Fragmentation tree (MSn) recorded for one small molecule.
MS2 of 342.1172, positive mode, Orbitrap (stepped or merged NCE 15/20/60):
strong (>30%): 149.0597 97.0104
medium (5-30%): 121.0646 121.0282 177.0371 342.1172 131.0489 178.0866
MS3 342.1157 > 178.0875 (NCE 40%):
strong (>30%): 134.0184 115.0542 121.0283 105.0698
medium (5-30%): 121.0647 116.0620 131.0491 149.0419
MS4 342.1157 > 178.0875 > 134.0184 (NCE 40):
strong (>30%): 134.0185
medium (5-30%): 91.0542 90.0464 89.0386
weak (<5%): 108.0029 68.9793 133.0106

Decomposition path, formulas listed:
C19H20NO3S+ -(C9H8OS)-> C10H12NO2+
1. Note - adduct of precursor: [M+H]+
2. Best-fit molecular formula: C19H19NO3S
3. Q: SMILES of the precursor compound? CCOc1ccccc1C(=O)N(Cc1ccoc1)Cc1cccs1
